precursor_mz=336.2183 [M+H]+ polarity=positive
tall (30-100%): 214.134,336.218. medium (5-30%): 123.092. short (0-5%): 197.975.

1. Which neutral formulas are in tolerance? C20H25N5 (+0.1 ppm), C19H29NO4 (+4.1 ppm), C17H31F2NOS (+4.7 ppm); 8 CHNOPSFCl formulas within 5 ppm
2. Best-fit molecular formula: C20H25N5
3. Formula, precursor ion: C20H26N5+
4. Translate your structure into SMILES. Cc1cc(C(C)Nc2ccc(-c3cn4c(n3)CCCC4)cc2)nn1C
5. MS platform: Orbitrap ID-X
6. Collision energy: NCE 20
